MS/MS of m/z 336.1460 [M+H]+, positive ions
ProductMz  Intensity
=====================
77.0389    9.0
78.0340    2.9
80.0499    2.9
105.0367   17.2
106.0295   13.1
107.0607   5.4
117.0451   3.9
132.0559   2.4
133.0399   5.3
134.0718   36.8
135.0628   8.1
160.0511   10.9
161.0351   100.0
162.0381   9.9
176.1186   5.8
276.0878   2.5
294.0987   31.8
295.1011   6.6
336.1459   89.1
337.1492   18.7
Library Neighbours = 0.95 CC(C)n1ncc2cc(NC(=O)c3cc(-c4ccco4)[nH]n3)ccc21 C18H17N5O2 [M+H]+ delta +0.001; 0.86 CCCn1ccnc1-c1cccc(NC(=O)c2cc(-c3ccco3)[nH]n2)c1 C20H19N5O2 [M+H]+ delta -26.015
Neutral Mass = 335.1382
Formula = C18H17N5O2
Fragments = 294.0987 C15H12N5O2+; 161.0351 C8H5N2O2+; 160.0511 C8H6N3O+; 134.0718 C7H8N3+; 77.0389 C6H5+
Diagnostic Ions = 77.0389 = phenyl
Groups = amide; benzene ring; furan; pyrazole
Smiles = CC(C)n1cc2ccc(NC(=O)c3cc(-c4ccco4)[nH]n3)cc2n1
Instrument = Bruker timsTOF Pro 2
Collision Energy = 20/40/60 eV combined
Ccs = 187.9
